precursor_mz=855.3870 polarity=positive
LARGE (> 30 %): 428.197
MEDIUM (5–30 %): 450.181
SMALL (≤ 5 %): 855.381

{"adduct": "[2M+H]+", "formula": "C26H25N3O3", "instrument": "Bruker timsTOF Pro 2", "collision_energy": "20 eV", "ccs": "284.2"}
